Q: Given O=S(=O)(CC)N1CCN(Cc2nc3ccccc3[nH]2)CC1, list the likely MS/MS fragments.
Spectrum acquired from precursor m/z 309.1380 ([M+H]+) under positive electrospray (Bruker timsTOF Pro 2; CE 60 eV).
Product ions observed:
x = { 191.086, 131.061, 119.061, 104.050, 99.092, 97.077, 85.077, 83.061, 82.053, 77.039, 70.066, 68.051 };
h = { 17, 100, 3, 41, 5, 48, 5, 22, 5, 22, 16, 11 };
ann = ["C7H15N2O2S+", "C8H7N2+", "C7H7N2+", "", "C5H11N2+", "C5H9N2+", "C4H9N2+", "C4H7N2+", "C4H6N2+", "C6H5+", "C4H8N+", "C4H6N+"]
